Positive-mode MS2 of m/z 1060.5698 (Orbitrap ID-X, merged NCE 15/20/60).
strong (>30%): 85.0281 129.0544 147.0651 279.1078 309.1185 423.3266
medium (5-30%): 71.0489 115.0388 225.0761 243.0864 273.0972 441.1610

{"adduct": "[M+NH4]+", "formula": "C52H82O21", "smiles": "C=C1CCC2(C(=O)OC3OC(CO)C(O)C(O)C3O)CCC3(C)C(=CCC4C5(C)CCC(OC6OC(CO)C(OC7OC(C)C(O)C(O)C7O)C(OC7OCC(O)C(O)C7O)C6O)C(C)(C)C5CCC43C)C2C1", "reported_from": "Euptelea polyandra"}
